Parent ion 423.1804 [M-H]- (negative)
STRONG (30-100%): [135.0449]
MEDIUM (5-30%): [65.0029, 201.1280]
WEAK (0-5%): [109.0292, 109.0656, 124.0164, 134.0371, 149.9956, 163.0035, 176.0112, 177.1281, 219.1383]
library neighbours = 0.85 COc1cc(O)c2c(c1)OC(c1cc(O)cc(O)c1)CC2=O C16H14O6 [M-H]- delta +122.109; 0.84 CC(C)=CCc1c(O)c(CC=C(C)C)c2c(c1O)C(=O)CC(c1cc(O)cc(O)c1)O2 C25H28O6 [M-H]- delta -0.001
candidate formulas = C20H28F4O5 (+0.9 ppm), C22H20N10 (+1.0 ppm), C26H29FO2S (+1.1 ppm), C25H28O6 (-2.2 ppm), C17H29FN2O9 (+4.6 ppm); 74 CHNOPSFCl formulas within 5 ppm
formula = C25H28O6
class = Phenylpropanoids and polyketides > Flavonoids > Flavans
np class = Shikimates and Phenylpropanoids; Flavonoids
smiles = CC(C)=CCCC(C)=CCc1c(O)cc2c(c1O)C(=O)CC(c1ccc(O)c(O)c1)O2
name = Nymphaeol a
reported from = Paulownia tomentosa, Schizolaena hystrix and others
instrument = Orbitrap ID-X
collision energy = NCE 60
